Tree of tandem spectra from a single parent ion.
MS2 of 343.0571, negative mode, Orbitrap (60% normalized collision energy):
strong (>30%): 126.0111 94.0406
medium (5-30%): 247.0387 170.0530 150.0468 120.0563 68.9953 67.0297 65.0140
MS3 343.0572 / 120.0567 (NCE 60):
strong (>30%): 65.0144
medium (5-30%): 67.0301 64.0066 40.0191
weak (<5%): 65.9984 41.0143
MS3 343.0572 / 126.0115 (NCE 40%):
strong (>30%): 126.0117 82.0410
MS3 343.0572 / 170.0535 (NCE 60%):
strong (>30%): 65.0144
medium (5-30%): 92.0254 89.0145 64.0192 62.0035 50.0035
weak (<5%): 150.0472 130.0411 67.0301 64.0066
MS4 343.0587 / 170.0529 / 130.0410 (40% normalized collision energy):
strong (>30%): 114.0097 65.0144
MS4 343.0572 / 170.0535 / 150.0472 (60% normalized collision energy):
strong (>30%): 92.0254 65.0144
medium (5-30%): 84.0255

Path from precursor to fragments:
C14H11ClF3N4O-, minus C8H5ClF3NO gives C6H6N3-
C14H11ClF3N4O-, minus C8H6F3N3O gives C6H5ClN-
C14H11ClF3N4O-, minus C7H5ClFNO gives C7H6F2N3-, minus F2H2 gives C7H4N3-
C14H11ClF3N4O-, minus C7H5ClFNO gives C7H6F2N3-, minus FH gives C7H5FN3-
{"adduct": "[M-H]-", "formula": "C14H12ClF3N4O", "smiles": "O=C(Nc1ccc(Cl)cc1)c1cnn2c1NCCC2C(F)(F)F", "name": "N-(4-chlorophenyl)-7-(trifluoromethyl)-4H,5H,6H,7H-pyrazolo[1,5-a]pyrimidine-3-carboxamide"}
